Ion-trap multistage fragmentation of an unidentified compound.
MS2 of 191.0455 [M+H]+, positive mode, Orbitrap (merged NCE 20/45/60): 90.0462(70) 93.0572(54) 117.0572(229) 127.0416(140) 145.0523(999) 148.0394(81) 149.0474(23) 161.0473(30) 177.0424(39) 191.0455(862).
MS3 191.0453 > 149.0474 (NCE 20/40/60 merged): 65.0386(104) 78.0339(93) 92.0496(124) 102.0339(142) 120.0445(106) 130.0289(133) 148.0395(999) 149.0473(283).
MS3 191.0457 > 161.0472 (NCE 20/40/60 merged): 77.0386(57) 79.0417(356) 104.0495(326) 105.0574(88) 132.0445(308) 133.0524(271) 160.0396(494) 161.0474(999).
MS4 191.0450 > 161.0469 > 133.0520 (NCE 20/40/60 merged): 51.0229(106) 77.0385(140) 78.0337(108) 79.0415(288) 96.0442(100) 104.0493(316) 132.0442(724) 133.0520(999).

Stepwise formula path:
C9H7N2O3+ -(CNO)-> C8H7NO2+
C9H7N2O3+ -(NO)-> C9H7NO2+ -(CO)-> C8H7NO+
1. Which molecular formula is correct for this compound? C9H6N2O3
2. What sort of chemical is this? Quinolines and derivatives / Nitroquinolines and derivatives
3. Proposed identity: Nitroxoline
4. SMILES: c1cc(O)c2ncccc2c1[N+](=O)[O-]
